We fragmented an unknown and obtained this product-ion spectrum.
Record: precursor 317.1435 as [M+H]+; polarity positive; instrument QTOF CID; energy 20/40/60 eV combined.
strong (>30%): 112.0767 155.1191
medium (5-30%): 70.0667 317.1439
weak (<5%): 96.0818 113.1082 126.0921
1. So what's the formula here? C16H20N4OS
2. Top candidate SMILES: C1(NC(C)=O)CCN(Cc2nnc(-c3ccccc3)s2)CC1
